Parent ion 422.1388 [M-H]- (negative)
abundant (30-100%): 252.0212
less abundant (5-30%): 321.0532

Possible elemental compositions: C22H22ClN5O2 (-0.3 ppm), C20H18FN7O3 (+1.3 ppm), C12H19F6N7O3 (+1.7 ppm), C21H26ClNO6 (+2.9 ppm), C12H22FN9O5S (+2.9 ppm); 88 CHNOPSFCl formulas within 5 ppm. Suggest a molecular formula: C22H22ClN5O2. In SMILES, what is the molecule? CCNC(=O)CC1N=C(c2ccc(Cl)cc2)c2cc(OC)ccc2-n2c(C)nnc21. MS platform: Orbitrap ID-X. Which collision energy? NCE 60.
